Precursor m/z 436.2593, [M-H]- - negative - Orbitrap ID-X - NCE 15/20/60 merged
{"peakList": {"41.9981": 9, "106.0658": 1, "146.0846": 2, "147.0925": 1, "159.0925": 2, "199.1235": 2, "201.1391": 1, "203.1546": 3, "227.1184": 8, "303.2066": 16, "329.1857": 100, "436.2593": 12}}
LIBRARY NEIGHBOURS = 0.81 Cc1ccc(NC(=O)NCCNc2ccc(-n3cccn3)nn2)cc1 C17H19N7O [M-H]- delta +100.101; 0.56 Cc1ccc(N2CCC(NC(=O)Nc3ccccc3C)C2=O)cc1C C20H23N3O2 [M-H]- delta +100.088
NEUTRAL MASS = 437.2678
CANDIDATE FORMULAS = C20H36N7O2P (-0.5 ppm), C14H35F4N9S (-1.5 ppm), C26H35N3O3 (-2.9 ppm); 29 CHNOPSFCl formulas within 5 ppm
FORMULA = C26H35N3O3
PRECURSOR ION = C26H34N3O3-
FRAGMENTS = 329.1857 C19H25N2O3-; 303.2066 C18H27N2O2-; 227.1184 C14H15N2O-; 41.9981 CNO-
SMILES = Cc1ccc(NC(=O)Nc2cc(C3CC3C(=O)O)ccc2N(CC(C)C)CC(C)C)cc1
NAME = IDO-IN-4
